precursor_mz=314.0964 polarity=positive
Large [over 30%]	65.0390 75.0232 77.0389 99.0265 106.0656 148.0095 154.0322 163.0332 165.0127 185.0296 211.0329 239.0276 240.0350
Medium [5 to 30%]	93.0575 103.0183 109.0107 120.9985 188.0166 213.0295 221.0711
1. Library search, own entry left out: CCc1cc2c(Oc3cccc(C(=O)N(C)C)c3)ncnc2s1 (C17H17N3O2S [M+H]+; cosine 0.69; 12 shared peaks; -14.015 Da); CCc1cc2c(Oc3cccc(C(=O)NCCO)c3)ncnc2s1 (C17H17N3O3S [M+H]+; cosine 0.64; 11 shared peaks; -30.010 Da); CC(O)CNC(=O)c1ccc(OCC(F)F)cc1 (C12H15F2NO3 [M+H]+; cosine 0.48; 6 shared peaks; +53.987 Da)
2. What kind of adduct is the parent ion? [M+H]+
3. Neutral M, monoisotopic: 313.0885
4. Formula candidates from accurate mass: C16H15N3O2S (+2.0 ppm), C14H20NO3PS (-3.3 ppm), C11H15F4N3OS (+6.2 ppm), C9H12FN9OS (+6.9 ppm), C9H20N3O5PS (+9.6 ppm); 52 CHNOPSFCl formulas within 10 ppm
5. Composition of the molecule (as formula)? C16H15N3O2S
6. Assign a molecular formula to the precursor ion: C16H16N3O2S+
7. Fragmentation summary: 240.0350 C13H8N2OS+; 239.0276 C13H7N2OS+; 211.0329 C12H7N2S+; 148.0095 C7H4N2S+; 106.0656 C7H8N+
8. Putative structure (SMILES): CCc1cc2c(Oc3cccc(C(=O)NC)c3)ncnc2s1
9. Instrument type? Bruker timsTOF Pro 2
10. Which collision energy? 60 eV
11. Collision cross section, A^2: 175.3
